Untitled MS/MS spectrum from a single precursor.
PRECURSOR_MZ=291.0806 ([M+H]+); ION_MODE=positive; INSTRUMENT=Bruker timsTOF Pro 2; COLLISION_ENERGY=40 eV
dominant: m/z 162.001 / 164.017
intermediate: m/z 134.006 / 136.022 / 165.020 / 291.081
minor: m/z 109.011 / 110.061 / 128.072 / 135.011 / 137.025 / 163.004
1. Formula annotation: C14H14N2O3S
2. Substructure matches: carboxylic acid; amide; pyridine; piperidine; thiophene
3. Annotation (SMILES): O=C(O)C1CCCN(C(=O)c2cnc3ccsc3c2)C1
